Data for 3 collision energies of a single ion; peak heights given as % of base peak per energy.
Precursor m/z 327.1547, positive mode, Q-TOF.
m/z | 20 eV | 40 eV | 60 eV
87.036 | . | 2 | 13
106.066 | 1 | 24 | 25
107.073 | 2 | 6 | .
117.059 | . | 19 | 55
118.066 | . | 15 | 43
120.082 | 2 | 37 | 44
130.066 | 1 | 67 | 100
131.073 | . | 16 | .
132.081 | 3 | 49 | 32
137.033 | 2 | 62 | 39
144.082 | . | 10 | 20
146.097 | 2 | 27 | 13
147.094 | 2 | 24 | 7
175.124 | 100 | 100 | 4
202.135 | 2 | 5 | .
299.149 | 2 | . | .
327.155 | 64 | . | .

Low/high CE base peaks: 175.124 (C11H15N2+) / 130.066 (C9H8N+).
ADDUCT: [M+H]+
FORMULA: C14H17F3N6
SMILES: FC(F)(F)Cn1nnnc1CN1CCCC(c2ccncc2)C1
